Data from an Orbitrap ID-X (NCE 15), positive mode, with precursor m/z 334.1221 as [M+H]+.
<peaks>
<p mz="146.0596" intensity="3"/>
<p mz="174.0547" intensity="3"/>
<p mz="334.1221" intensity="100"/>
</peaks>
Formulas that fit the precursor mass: C16H19N3O3S (+0.3 ppm), C11H22F2NO6P (-1.4 ppm), C13H23ClF3NOS (+2.2 ppm), C16H17ClFN5 (-2.5 ppm), C12H23F3NO2PS (+2.7 ppm); 35 CHNOPSFCl formulas within 5 ppm
Formula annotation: C16H19N3O3S
Structure, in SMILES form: CCS(=O)(=O)N1CCN(C(=O)c2nccc3ccccc23)CC1
